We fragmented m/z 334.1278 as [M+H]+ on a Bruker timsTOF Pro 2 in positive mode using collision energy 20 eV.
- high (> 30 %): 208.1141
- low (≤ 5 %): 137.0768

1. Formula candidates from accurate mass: C18H20FNO2S (+1.9 ppm), C8H18F3N7O2S (+3.1 ppm), C15H19ClF3N3 (-4.3 ppm), C18H17F2NO3 (+8.6 ppm), C8H24ClN7OS2 (+9.9 ppm); 64 CHNOPSFCl formulas within 10 ppm
2. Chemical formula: C18H20FNO2S
3. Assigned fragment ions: 208.1141 C12H15FNO+; 137.0768 C9H10F+
4. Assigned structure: CC(C)(C(=O)NCCS(=O)c1ccccc1)c1ccc(F)cc1
